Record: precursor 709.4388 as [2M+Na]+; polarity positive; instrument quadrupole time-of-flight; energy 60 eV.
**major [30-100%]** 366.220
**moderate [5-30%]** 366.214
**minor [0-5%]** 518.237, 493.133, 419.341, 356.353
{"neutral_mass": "343.2260", "formula": "C20H29N3O2"}
